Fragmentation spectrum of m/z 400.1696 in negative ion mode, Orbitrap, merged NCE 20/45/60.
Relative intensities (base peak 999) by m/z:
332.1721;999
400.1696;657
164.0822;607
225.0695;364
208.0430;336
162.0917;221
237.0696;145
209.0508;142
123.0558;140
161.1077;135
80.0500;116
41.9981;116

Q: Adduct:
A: [M-H]-
Q: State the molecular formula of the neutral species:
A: C21H27N3O3S
Q: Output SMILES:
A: CN(C)C(=O)c1cccc(CCNC2CCCc3ccc(S(N)(=O)=O)cc32)c1
